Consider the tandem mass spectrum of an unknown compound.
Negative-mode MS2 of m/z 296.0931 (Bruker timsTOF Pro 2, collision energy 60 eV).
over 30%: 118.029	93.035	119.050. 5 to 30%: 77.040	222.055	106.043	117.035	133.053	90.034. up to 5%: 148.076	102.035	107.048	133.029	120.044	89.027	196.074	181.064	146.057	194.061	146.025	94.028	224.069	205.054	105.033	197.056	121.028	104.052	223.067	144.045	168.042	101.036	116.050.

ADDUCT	[M-H]-
NEUTRAL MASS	297.1001
PRECURSOR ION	C17H14NO4-
FRAGMENTS	222.055 C14H8NO2-, 119.050 C8H7O-, 118.029 C7H4NO-, 93.035 C6H5O-, 77.040 C6H5-
FORMULA	C17H15NO4
RDBE	11
GROUPS	carboxylic acid; amide; benzene ring
SMILES	O=C(O)c1cccc(C(=O)N2CCOc3ccccc3C2)c1
